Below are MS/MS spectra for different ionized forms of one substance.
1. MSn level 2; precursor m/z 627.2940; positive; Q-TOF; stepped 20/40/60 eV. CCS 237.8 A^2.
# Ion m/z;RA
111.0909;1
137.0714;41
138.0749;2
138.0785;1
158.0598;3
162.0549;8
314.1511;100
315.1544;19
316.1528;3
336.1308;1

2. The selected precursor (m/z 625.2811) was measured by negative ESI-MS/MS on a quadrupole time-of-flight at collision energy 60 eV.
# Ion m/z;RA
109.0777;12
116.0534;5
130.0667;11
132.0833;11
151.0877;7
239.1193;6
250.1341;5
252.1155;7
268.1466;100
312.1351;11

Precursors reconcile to 313.1434 from 627.2940 as [2M+H]+, 313.1442 from 625.2811 as [2M-H]-.
Give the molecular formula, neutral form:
C17H19N3O3
Identify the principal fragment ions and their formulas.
from the [2M+H]+ precursor, 314.1511 C17H20N3O3+; 162.0549 C9H8NO2+; 158.0598 C10H8NO+; 137.0714 C7H9N2O+
Can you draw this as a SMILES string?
Cc1nn(C)c(C)c1C(=O)N1CC(CC(=O)O)c2ccccc21
